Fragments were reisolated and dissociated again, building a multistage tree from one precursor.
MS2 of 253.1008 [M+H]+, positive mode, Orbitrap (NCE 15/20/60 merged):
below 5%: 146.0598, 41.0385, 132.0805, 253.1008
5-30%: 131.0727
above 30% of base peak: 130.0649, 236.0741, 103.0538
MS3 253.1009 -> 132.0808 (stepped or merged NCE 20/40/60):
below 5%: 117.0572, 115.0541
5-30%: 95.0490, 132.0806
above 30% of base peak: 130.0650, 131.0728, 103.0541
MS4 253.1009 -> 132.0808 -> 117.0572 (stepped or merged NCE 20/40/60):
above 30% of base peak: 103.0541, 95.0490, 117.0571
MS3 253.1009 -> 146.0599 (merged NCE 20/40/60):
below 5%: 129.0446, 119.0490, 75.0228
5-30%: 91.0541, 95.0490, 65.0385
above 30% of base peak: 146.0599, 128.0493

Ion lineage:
C12H17N2O2S+ -(C3H7NO2S)-> C9H10N+ -(CH3)-> C8H7N+
{"formula": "C12H16N2O2S", "smiles": "C1(NS(=O)(=O)C2CC2)Cc2ccccc2C1N"}
